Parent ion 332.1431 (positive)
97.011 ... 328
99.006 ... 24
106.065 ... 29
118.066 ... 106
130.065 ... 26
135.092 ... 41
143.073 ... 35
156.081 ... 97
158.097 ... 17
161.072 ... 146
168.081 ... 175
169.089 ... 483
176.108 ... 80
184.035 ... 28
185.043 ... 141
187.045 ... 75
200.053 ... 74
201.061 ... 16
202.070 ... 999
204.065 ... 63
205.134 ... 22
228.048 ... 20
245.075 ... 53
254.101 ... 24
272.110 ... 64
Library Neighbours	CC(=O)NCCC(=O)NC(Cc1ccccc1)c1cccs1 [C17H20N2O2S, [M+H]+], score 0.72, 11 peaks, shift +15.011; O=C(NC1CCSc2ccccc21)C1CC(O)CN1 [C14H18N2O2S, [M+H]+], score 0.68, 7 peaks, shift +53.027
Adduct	[M+H]+
Candidate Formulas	C17H21N3O2S (+1.1 ppm), C11H23F2N3O4S (-5.8 ppm), C13H21N3O7 (-6.4 ppm), C12H27FNO4PS (-7.3 ppm); 53 CHNOPSFCl formulas within 10 ppm
Formula	C17H21N3O2S
Fragments	245.075 C13H13N2OS+, 176.108 C11H14NO+, 161.072 C9H9N2O+, 156.081 C11H10N+, 143.073 C10H9N+, 135.092 C8H11N2+, 118.066 C8H8N+, 97.011 C5H5S+
Smiles	CCCC(=O)Nc1cccc(CNC(=O)NCc2cccs2)c1
Instrument	Bruker timsTOF Pro 2
Collision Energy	40 eV
Ccs	173.6
